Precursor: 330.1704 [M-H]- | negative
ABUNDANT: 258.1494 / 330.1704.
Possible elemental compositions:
C19H25NO4 (-2.1 ppm), C10H27FN5O4P (-2.4 ppm), C12H25N7O2S (-4.1 ppm), C16H26FNO5 (-5.5 ppm), C17H30FNS2 (-8.1 ppm); 28 CHNOPSFCl formulas within 10 ppm
Assigned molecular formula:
C19H25NO4
Fragment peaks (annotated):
258.1494 C16H20NO2-
What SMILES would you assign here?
Cc1ccccc1C1CC1C(=O)N(CCC(=O)O)C1CCOCC1
Give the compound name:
3-{1-[2-(2-methylphenyl)cyclopropyl]-N-(oxan-4-yl)formamido}propanoic acid
Which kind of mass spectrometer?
Bruker timsTOF Pro 2
CE:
20 eV
Collision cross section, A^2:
196.5
